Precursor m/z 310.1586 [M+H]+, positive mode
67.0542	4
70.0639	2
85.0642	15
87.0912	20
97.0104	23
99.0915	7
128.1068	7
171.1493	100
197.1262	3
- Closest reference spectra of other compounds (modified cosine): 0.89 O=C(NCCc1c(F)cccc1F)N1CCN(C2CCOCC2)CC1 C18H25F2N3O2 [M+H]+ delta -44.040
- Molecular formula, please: C15H23N3O2S
- Unsaturation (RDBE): 6
- Predicted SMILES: O=C(NCc1cccs1)N1CCN(CC2CCCO2)CC1
- Instrument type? Bruker timsTOF Pro 2
- Which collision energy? 40 eV
- Collision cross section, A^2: 175.2
